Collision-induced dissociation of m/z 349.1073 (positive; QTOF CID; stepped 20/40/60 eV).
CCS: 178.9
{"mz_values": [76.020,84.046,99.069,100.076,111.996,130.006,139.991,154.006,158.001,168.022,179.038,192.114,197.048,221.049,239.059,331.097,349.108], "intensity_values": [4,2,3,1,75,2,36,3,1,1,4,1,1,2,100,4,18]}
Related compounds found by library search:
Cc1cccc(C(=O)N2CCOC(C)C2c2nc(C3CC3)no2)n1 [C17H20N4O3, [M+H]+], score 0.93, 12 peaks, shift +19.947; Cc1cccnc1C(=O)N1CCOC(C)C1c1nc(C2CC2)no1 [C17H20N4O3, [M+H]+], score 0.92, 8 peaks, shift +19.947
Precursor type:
[M+H]+
Exact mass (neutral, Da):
348.0989
Identify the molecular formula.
C16H17ClN4O3
Peak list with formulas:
239.059 C11H12ClN2O2+, 139.991 C6H3ClNO+, 111.996 C5H3ClN+
Enter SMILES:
n1cc(Cl)ccc1C(=O)N1CCOC(C)C1c1nc(C2CC2)no1
